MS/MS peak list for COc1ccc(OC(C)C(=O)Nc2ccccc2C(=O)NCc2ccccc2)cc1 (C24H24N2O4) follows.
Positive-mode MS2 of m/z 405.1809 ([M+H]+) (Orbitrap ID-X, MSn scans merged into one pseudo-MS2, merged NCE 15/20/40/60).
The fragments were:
(55.0178 3) = C3H3O+;
(65.0385 5) = C5H5+;
(91.0541 17) = C7H7+;
(93.0572 4) = C6H7N+;
(95.0491 4) = C6H7O+;
(108.0805 15) = C7H10N+;
(120.0443 9) = C7H6NO+;
(123.0439 8) = C7H7O2+;
(124.0518 6) = C7H8O2+;
(136.0518 4) = C8H8O2+;
(146.0599 15) = C9H8NO+;
(151.0753 10) = C9H11O2+;
(174.0550 8) = C10H8NO2+;
(175.0628 22) = C10H9NO2+;
(280.0970 16) = C17H14NO3+;
(298.1075 100) = C17H16NO4+
